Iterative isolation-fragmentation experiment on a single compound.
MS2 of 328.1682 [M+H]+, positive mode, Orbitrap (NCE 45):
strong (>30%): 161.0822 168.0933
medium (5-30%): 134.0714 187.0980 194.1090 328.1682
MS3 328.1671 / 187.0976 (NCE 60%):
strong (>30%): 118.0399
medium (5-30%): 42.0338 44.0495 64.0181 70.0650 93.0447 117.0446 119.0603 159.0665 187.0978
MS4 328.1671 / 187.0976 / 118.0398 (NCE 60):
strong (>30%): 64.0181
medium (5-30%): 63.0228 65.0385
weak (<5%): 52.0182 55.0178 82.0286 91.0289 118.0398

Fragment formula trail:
C16H19FN7+, minus C6H8FN3 gives C10H11N4+, minus C4H7N gives C6H4N3+
{"formula": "C16H18FN7", "smiles": "CCc1ncnc(N2CCN(c3ncnc4cc[nH]c34)CC2)c1F"}
